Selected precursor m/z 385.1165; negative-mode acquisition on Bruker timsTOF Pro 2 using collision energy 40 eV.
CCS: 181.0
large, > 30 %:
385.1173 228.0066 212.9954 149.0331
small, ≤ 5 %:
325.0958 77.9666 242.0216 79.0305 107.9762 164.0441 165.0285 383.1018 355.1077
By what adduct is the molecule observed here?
[M-H]-
So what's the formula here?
C13H21F3N4O4S
What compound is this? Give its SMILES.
c1c(C(F)(F)F)nn(C)c1S(=O)(=O)NCC1(CO)COCC(C)N1C
